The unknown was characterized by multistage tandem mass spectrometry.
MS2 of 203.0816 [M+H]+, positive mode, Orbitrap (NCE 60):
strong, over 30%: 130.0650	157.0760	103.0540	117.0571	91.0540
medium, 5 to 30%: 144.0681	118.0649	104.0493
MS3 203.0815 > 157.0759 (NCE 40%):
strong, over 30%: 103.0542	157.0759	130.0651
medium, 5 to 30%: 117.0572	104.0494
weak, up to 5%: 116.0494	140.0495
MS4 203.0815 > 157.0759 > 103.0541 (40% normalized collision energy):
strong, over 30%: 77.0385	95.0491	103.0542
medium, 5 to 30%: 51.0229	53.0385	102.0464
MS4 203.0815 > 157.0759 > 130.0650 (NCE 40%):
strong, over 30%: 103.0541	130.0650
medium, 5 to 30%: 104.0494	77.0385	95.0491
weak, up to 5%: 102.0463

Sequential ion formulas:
C11H11N2O2+ -(CH2O2)-> C10H9N2+ -(C2H2N2)-> C8H7+
C11H11N2O2+ -(CH2O2)-> C10H9N2+ -(CHN)-> C9H8N+
- Elemental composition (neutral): C11H10N2O2
- Report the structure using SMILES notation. O=C(O)Cn1cncc1-c1ccccc1
